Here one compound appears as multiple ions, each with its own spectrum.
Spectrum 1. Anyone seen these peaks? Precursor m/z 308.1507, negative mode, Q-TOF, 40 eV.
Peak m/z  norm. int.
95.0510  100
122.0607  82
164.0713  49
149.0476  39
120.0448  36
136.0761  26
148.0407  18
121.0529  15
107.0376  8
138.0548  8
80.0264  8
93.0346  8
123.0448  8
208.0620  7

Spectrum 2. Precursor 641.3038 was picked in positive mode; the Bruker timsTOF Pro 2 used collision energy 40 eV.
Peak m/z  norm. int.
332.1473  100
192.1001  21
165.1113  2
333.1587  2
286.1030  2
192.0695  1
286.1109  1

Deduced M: 309.1580 from 308.1507 as [M-H]-, 309.1573 from 641.3038 as [2M+Na]+.
formula	C16H23NO5
fragments	from the [M-H]- precursor, 164.0713 C9H10NO2-; 136.0761 C8H10NO-; 122.0607 C7H8NO-; 120.0448 C7H6NO-; 95.0510 C6H7O-
smiles	CCOC1CC(NC(=O)c2ccoc2CC)(C(=O)O)C1(C)C
